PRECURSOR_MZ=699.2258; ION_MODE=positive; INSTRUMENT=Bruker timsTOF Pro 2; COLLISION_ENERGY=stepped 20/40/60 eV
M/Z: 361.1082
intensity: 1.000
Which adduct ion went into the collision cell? [2M+Na]+
Mass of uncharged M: 338.1179
Which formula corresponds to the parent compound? C18H15FN4O2
